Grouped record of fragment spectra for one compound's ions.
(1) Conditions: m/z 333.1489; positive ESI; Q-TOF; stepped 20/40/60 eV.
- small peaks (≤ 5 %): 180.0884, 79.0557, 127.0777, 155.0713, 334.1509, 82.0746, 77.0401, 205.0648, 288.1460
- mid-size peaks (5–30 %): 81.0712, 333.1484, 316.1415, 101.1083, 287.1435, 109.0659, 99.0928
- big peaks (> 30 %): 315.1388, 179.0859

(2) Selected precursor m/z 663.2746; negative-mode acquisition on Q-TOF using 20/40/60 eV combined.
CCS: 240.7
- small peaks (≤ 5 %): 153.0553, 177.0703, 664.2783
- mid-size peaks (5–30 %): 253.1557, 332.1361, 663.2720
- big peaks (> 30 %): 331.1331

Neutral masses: 332.1416 from 333.1489 as [M+H]+; 332.1409 from 663.2746 as [2M-H]-.
formula	C14H24N2O5S
fragments	from the [M+H]+ precursor, 315.1388 C14H23N2O4S+, 287.1435 C13H23N2O3S+, 109.0659 C7H9O+, 101.1083 C5H13N2+, 81.0712 C6H9+
smiles	CS(=O)(=O)N1CCCN(C(=O)C2CCCC(C(=O)O)C2)CC1
